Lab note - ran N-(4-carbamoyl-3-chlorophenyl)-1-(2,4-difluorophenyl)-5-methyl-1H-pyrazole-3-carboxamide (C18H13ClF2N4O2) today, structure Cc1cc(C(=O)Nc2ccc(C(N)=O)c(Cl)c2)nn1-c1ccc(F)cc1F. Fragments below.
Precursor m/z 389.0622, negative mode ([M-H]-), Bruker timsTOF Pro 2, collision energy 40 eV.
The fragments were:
mz <- c(128.031, 172.044, 173.052, 193.059)
intensity <- c(0.03, 0.10, 1.00, 0.06)
annotation <- c(NA, NA, "C10H6FN2-", "C10H7F2N2-")
